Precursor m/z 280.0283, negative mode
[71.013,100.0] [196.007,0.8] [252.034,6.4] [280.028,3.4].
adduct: [M-H]-
candidate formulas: C10H13F2NO2S2 (0.0 ppm), C12H11NO5S (-0.8 ppm), C13H12FNOS2 (+4.1 ppm); 21 CHNOPSFCl formulas within 5 ppm
formula: C12H11NO5S
groups: carboxylic acid; sulfonamide; benzene ring; furan
smiles: O=C(O)C1CCN1S(=O)(=O)c1cc2ccccc2o1
name: 1-(1-benzofuran-2-sulfonyl)azetidine-2-carboxylic acid
instrument: Orbitrap ID-X
collision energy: NCE 15%
